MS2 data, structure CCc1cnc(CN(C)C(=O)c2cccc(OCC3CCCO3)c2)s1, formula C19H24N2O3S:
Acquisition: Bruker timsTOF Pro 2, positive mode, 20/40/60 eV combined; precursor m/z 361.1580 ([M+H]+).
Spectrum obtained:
BIG PEAKS (>30%): [205.0869,121.0294,361.1586,126.0381]
MID-SIZE PEAKS (5-30%): [236.1289,330.1169,93.0344,99.0272]
